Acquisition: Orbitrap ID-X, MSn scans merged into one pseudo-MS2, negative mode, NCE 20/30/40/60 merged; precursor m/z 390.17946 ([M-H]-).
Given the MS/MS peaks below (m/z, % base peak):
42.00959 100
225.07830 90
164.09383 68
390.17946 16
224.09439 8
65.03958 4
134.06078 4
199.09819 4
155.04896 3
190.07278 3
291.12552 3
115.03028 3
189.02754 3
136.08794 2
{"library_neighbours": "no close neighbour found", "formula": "C19H21N9O", "smiles": "CC1=C(C(=O)Nc2cccc(-c3n[nH]c(C4CC4)n3)c2)C(C)n2nnnc2N1C"}
